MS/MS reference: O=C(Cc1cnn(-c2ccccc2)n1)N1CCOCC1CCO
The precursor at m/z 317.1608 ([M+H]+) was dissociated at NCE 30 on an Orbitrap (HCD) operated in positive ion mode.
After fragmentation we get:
+++ (>30%): 86.060, 114.091, 132.102, 158.072, 299.151
++ (5-30%): 58.065, 71.049, 271.120
+ (<5%): 44.050, 104.071, 186.067, 195.113, 229.109, 317.161
